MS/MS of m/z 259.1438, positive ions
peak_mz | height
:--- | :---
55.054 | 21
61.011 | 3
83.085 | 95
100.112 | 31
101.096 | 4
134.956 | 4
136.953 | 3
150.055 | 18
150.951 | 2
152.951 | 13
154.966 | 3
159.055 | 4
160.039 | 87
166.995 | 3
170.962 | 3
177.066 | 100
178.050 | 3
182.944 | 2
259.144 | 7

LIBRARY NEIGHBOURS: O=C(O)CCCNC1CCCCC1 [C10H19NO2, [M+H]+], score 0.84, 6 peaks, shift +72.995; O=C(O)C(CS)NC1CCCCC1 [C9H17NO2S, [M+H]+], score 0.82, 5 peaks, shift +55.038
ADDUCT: [M+H-H2O]+
FORMULA: C15H20N2O3
RDBE: 7
SMILES: CC(C)(O)C(C)(C)NC(=O)Cc1noc2ccccc12
INSTRUMENT: Orbitrap ID-X
COLLISION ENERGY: NCE 30
